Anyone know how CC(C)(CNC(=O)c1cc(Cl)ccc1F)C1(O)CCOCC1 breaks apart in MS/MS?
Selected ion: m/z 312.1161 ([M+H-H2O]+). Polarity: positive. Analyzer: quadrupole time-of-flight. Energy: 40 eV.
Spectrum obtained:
+++, over 30%: [156.985 [C7H3ClFO+]]
++, 5 to 30%: [110.035,121.103]
+, up to 5%: [193.112]
Collision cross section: 173.8
